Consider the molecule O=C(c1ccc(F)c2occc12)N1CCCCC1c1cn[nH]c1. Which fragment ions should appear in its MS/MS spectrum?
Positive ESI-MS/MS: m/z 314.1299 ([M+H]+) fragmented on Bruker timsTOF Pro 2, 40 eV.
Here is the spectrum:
<peaks>
107.0295 [27] [C7H4F+]
135.0244 [155] [C8H4FO+]
163.0196 [1000] [C9H4FO2+]
</peaks>
